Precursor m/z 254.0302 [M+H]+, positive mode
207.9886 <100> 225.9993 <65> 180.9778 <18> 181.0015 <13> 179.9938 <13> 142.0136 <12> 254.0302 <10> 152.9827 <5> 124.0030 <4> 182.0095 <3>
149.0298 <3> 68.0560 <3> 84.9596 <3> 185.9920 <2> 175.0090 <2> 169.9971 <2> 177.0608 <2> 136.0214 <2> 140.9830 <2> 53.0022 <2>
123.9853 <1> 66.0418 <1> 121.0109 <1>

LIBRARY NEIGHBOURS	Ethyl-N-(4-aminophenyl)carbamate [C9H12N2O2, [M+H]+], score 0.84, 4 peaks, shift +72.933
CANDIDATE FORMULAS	C7H7F3N3O2P (+0.5 ppm), C11H11NO2S2 (-0.8 ppm), C10H11Cl2F2N (-2.9 ppm); 13 CHNOPSFCl formulas within 5 ppm
FORMULA	C11H11NO2S2
FRAGMENTS	225.9993 C9H8NO2S2+; 207.9886 C9H6NOS2+; 180.9778 C8H5OS2+
SMILES	CCOC(=O)c1c(-c2cccs2)csc1N
INSTRUMENT	Orbitrap ID-X
COLLISION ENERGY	NCE 30
